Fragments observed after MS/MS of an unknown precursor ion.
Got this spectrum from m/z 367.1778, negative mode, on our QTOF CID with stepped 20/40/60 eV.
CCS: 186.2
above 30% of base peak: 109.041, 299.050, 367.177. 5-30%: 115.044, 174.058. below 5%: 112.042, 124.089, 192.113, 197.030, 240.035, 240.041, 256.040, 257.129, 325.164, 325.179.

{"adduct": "[M-H]-", "neutral_mass": "368.1848", "precursor_ion": "C20H23N4O3-", "fragments": "174.058 C10H8NO2-; 124.089 C6H10N3-; 115.044 C8H5N-; 109.041 C5H5N2O-", "formula": "C20H24N4O3", "rdbe": "11", "groups": "amide, benzene ring, piperidine", "smiles": "CC(=O)Nc1ccc(CC(=O)N2CCCC(c3noc(C4CC4)n3)C2)cc1"}
